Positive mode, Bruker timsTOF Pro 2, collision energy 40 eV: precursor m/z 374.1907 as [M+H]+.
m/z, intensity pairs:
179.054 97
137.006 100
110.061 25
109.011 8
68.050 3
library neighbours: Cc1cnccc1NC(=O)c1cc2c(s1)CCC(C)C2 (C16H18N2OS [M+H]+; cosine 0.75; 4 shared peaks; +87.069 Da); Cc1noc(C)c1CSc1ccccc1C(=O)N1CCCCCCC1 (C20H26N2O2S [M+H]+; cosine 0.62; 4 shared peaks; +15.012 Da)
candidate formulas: C20H27N3O2S (+2.7 ppm), C10H25F2N9O2S (+3.8 ppm), C13H30ClFN5O2P (+6.6 ppm), C13H28FN3O8 (-7.0 ppm); 67 CHNOPSFCl formulas within 10 ppm
formula: C20H27N3O2S
smiles: Cc1noc(C)c1CN1CCN(C(=O)c2ccc(SC(C)C)cc2)CC1
